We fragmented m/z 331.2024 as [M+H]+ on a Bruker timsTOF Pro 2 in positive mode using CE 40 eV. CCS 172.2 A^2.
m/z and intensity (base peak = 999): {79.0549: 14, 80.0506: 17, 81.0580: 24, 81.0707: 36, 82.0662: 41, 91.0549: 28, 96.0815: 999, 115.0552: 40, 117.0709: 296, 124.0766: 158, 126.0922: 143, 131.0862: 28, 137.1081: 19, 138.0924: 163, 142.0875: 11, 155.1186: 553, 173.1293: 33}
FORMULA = C19H26N2O3
SMILES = C1(O)(CC(=O)NC)CCCN(C(=O)CCC=Cc2ccccc2)C1
